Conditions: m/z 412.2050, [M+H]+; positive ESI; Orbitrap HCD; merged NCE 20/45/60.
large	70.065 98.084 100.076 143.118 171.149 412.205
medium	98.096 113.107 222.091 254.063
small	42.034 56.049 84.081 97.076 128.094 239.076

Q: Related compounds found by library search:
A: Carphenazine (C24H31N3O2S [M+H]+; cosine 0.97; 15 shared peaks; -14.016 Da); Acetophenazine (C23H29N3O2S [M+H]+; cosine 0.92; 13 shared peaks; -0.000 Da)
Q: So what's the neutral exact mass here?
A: 411.1980
Q: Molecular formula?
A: C23H29N3O2S
Q: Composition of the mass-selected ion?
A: C23H30N3O2S+
Q: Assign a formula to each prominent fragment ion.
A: 171.149 C9H19N2O+; 143.118 C7H15N2O+; 70.065 C4H8N+
Q: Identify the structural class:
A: Phenothiazines
Q: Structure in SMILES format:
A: CC(=O)c1ccc2c(c1)N(CCCN1CCN(CCO)CC1)c1ccccc1S2
Q: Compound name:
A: Acetophenazine
